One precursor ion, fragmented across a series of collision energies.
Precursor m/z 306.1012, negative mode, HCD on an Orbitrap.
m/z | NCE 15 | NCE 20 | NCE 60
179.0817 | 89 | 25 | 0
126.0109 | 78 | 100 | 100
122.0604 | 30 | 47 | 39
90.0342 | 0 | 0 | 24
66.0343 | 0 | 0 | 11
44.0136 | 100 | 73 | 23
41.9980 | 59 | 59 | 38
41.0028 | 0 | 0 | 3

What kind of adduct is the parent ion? [M-H]-
Identify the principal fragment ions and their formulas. 179.0817 C9H11N2O2-; 90.0342 C6H4N-; 66.0343 C4H4N-; 44.0136 CH2NO-; 41.9980 CNO-
Formula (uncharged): C15H18ClN3O2
Q: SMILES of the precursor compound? Cn1cccc1C(O)CCNC(=O)Nc1ccccc1Cl
